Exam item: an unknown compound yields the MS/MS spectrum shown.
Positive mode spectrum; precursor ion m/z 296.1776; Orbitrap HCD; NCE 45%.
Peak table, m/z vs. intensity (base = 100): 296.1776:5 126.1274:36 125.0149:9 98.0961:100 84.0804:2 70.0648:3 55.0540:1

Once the [M+H]+ adduct is accounted for, M = 296.1776 - 1.0073 = 295.1703 Da.
Taking C17H26ClNO from the 7 candidates at 5 ppm (+0.1 ppm error, RDBE 5).
Formulas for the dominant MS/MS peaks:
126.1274 C8H16N+, loss of C9H11ClO
125.0149 C7H6Cl+, loss of C10H21NO; chlorobenzyl
98.0961 C6H12N+, loss of C11H15ClO
Fragmentation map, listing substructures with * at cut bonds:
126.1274 *CCCN1CCCCC1
125.0149 *Cc1ccc(Cl)cc1
98.0961 *CN1CCCCC1
Ontology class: Benzenoids > Benzene and substituted derivatives > Halobenzenes
Record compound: Pitolisant [C17H26ClNO] N1(CCCOCCCc2ccc(Cl)cc2)CCCCC1
